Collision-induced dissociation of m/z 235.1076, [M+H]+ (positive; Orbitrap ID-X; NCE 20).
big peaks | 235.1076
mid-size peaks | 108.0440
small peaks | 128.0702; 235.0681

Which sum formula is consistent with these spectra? C12H14N2O3. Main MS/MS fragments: 128.0702 C6H10NO2+; 108.0440 C6H6NO+. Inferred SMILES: O=C(O)C1CCN(C(=O)c2cccnc2)CC1.
